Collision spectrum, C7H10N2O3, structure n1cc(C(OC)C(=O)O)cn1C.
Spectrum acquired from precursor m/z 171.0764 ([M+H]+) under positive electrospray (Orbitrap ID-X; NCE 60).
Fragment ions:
42.0336:60 56.0492:41 61.0281:19[C2H5O2+] 66.0334:14[C4H4N+] 68.0491:46 70.0283:29 83.0599:100[C4H7N2+] 111.0548:52[C5H7N2O+]
